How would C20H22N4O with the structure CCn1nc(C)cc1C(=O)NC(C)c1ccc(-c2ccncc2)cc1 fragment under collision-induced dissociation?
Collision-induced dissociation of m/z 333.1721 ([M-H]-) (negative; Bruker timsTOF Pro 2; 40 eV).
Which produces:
  81.0463, 100%
  109.0772, 2%
  154.0659, 59%
  208.0647, 6%
  223.0879, 2%
CCS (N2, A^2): 193.8
